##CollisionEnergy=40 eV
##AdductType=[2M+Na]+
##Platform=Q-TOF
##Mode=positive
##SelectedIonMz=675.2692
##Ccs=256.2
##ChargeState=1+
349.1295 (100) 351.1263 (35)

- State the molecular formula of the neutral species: C16H23ClN2O3
